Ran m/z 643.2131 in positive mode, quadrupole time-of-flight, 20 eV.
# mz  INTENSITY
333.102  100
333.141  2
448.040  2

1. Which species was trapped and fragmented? [2M+Na]+
2. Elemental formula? C18H15FN2O2
